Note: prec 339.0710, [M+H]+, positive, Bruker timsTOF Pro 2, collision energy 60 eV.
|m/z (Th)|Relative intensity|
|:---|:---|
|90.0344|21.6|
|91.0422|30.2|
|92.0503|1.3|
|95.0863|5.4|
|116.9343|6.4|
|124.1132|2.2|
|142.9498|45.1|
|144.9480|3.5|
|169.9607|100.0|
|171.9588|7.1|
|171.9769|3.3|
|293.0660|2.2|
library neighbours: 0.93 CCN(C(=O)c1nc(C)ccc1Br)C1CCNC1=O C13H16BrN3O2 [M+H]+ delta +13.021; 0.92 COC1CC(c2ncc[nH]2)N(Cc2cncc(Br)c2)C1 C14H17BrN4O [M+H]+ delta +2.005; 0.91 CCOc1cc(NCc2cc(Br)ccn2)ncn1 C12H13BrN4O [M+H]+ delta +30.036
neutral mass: 338.0630
formula: C15H19BrN2O2
fragments: 171.9769 C6H7BrN+, 169.9607 C6H5BrN+, 95.0863 C7H11+, 91.0422 C6H5N+, 90.0344 C6H4N+
smiles: C1CCCC2CN(Cc3cncc(Br)c3)C(C(=O)O)C12
name: rac-(1R,3aS,7aR)-2-[(5-bromopyridin-3-yl)methyl]-octahydro-1H-isoindole-1-carboxylic acid
